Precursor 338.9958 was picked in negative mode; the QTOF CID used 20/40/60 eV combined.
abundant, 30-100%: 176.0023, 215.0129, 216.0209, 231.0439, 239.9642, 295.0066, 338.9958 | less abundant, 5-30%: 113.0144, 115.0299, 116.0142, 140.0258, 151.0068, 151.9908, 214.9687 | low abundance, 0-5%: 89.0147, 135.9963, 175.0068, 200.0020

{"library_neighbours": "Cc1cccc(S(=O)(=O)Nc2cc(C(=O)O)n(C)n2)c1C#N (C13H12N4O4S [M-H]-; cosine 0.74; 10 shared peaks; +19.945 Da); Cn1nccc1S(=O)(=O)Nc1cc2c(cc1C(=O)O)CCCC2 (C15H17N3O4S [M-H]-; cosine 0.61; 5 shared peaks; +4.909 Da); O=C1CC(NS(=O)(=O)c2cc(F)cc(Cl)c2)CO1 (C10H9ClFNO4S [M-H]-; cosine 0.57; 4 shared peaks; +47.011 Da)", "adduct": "[M-H]-", "formula": "C12H9ClN4O4S", "precursor_ion": "C12H8ClN4O4S-", "groups": "carboxylic acid; nitrile; sulfonamide; benzene ring; pyrazole; aryl chloride", "smiles": "Cn1nc(NS(=O)(=O)c2ccc(C#N)c(Cl)c2)cc1C(=O)O"}
